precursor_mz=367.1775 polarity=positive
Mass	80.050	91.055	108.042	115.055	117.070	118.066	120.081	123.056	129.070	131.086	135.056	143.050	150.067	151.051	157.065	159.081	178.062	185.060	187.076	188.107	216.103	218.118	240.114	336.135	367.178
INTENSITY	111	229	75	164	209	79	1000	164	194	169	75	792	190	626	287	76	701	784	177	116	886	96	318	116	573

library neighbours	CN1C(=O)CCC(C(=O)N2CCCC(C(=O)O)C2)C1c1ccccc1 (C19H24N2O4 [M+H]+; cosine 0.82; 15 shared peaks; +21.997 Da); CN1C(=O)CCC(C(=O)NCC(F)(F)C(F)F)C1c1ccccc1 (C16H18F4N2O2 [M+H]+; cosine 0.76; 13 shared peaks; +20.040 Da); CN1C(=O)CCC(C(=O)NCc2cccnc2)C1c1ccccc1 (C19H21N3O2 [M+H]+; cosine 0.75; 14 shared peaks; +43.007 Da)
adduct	[M+H]+
formula	C20H22N4O3
fragments	216.103 C13H14NO2+; 143.050 C10H7O+; 120.081 C8H10N+
smiles	CN1C(=O)CCC(C(=O)N2CCc3nc[nH]c(=O)c3C2)C1c1ccccc1
name	1-methyl-5-{4-oxo-3H,4H,5H,6H,7H,8H-pyrido[4,3-d]pyrimidine-6-carbonyl}-6-phenylpiperidin-2-one
instrument	Bruker timsTOF Pro 2
collision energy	20/40/60 eV combined
ccs	190.0
